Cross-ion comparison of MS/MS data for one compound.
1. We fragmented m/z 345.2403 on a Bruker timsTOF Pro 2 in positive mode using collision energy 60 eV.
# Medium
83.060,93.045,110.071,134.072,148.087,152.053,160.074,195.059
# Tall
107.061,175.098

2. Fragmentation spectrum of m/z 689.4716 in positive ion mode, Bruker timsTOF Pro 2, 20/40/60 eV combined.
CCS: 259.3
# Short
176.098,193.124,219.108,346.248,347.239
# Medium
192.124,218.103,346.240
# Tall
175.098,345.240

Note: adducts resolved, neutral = 344.2330 from 345.2403 as [M+H]+; 344.2322 from 689.4716 as [2M+H]+.
Formula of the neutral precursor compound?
C18H28N6O
Label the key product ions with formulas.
from the [M+H]+ precursor, 175.098 C9H11N4+; 110.071 C5H8N3+; 107.061 C6H7N2+; 93.045 C5H5N2+; 83.060 C4H7N2+
Enter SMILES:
Cn1ccnc1C(NC(=O)NC1(C)C(C)(C)C1(C)C)c1nccn1C
